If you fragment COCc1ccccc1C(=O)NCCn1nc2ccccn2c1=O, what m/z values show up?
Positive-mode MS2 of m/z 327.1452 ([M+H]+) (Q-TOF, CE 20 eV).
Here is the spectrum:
119.050 3 C8H7O+
149.060 100 C9H9O2+
160.076 5 C10H10NO+
162.067 9 C8H8N3O+
295.120 99 C16H15N4O2+
327.146 5 C17H19N4O3+
